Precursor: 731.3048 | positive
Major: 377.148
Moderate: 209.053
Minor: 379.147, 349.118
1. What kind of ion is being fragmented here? [2M+Na]+
2. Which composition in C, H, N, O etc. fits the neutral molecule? C20H22N2O4
3. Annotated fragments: 377.148 C20H22N2NaO4+
4. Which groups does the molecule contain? amide, carbamate, benzene ring
5. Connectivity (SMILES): C1Cc2ccccc2N(C(=O)COc2cccc(NC(=O)OCC)c2)C1
6. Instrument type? Bruker timsTOF Pro 2
7. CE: 60 eV
8. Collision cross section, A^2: 255.6
